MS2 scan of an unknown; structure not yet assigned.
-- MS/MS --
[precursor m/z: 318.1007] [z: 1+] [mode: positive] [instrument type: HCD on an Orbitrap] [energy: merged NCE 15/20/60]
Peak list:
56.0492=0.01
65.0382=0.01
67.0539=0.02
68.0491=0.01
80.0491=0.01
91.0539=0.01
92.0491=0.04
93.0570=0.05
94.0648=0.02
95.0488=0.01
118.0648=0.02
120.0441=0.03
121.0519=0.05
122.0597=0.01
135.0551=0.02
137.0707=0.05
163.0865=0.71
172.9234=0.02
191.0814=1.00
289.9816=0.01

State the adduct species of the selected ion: [M+H]+. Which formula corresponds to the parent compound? C16H16ClN3O2. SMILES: CC(C(=O)Nc1ccccc1Cl)n1nc(C2CC2)ccc1=O.
